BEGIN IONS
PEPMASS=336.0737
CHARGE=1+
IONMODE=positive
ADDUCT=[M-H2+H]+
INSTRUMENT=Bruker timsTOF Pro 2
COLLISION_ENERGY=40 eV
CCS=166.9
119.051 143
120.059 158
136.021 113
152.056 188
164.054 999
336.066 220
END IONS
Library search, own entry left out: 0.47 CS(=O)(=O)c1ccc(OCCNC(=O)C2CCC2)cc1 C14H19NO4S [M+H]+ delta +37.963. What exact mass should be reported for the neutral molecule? 337.0806. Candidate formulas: C10H16ClF4N3O3 (+1.3 ppm), C8H15F4N5O3S (-3.3 ppm), C16H19NO3S2 (+4.3 ppm), C13H15N5O4S (-7.1 ppm), C18H15ClF3N (-7.2 ppm); 81 CHNOPSFCl formulas within 10 ppm. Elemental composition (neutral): C16H19NO3S2. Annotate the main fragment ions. 164.054 C9H10NS+; 136.021 C7H6NS+. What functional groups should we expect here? sulfone, tertiary amine, benzene ring, thiophene. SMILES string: CS(=O)(=O)c1cccc(OCCN2CCc3sccc3C2)c1.
